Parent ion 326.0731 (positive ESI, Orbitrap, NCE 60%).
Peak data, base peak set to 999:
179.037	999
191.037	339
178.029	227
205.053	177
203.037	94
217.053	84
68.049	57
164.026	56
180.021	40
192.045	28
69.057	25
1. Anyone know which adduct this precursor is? [M+H]+
2. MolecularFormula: C14H16ClN3O2S
3. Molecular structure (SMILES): CS(=O)(=O)N1CCN(c2ccc3cc(Cl)ccc3n2)CC1
